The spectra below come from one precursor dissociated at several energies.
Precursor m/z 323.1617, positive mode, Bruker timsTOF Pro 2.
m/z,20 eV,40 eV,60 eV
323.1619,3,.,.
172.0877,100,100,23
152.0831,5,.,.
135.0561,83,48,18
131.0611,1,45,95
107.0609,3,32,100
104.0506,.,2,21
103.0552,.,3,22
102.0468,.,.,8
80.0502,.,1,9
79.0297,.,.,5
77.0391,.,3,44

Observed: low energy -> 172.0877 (C10H10N3+) base peak; high energy -> 107.0609 (C6H7N2+) base peak.
Adduct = [M+H]+
Formula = C17H18N6O
Smiles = Cc1nc(C(NC(=O)CCc2ccncn2)c2ccccc2)n[nH]1
